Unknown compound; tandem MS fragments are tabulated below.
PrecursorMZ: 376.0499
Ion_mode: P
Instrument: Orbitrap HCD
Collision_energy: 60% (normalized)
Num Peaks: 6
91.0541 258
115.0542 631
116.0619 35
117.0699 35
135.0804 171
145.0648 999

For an [M+H]+ ion, the uncharged species has mass 376.0499 - 1.0073 = 375.0426 Da.
77 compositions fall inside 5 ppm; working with C19H15Cl2NO3 (-0.7 ppm; RDBE 12).
Top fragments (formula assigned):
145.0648 C10H9O+, loss of C9H7Cl2NO2
135.0804 C9H11O+, loss of C10H5Cl2NO2
117.0699 C9H9+, loss of C10H7Cl2NO3
116.0619 C9H8+, loss of C10H8Cl2NO3
115.0542 C9H7+, loss of C10H9Cl2NO3
91.0541 C7H7+, loss of C12H9Cl2NO3; benzyl/tropylium
Structural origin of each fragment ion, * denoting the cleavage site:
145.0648 *C(=O)c1ccc(C2CC2)cc1
117.0699 *c1ccc(C2CC2)cc1
116.0619 *c1ccc(C2CC2)cc1
115.0542 *c1ccc(C2CC2)cc1
Hence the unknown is c1(C(=O)CC2(O)C(=O)Nc3c(Cl)ccc(Cl)c32)ccc(C2CC2)cc1, corresponding to C19H15Cl2NO3.
